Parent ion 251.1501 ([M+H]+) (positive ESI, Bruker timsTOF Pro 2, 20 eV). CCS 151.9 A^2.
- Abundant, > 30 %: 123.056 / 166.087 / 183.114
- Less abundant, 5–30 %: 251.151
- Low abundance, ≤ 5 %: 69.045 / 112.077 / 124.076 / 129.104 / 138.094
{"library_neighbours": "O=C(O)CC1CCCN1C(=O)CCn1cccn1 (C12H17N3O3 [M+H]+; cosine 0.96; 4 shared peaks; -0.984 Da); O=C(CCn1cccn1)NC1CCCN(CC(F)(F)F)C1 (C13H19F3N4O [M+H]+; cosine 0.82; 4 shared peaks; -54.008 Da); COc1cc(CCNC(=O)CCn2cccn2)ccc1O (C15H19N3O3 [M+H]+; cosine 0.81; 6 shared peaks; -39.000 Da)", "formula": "C12H18N4O2", "fragments": "183.114 C9H15N2O2+, 166.087 C9H12NO2+, 138.094 C8H12NO+, 123.056 C6H7N2O+, 112.077 C6H10NO+", "rdbe": "6", "smiles": "NC(=O)C1CCCN(C(=O)CCn2cccn2)C1"}
